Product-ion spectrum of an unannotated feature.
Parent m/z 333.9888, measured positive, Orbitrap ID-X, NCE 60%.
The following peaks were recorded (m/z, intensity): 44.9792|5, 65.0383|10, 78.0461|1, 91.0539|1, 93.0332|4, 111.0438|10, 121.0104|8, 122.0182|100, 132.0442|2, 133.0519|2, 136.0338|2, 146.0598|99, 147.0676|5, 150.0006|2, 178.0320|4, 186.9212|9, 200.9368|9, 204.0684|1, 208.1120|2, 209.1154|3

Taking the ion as [M+H]+, the neutral mass is 333.9888 - 1.0073 = 332.9815 Da.
Allowing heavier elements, C15H12BrNOS fits at -2.3 ppm (RDBE 10).
Sub-formulas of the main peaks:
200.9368 C7H6BrS+, loss of C8H7NO
186.9212 C6H4BrS+, loss of C9H9NO
147.0676 C9H9NO+, loss of C6H4BrS
146.0598 C9H8NO+, loss of C6H5BrS
122.0182 C7H6S+, loss of C8H7BrNO
121.0104 C7H5S+, loss of C8H8BrNO
44.9792 CHS+, loss of C14H12BrNO
Annotation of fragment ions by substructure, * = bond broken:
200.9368 *CSc1ccc(Br)cc1
186.9212 *Sc1ccc(Br)cc1
147.0676 *CCc1nc2ccccc2o1
146.0598 *CCc1nc2ccccc2o1
Spectrum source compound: Brc1ccc(SCCc2nc3ccccc3o2)cc1, C15H12BrNOS.
Similar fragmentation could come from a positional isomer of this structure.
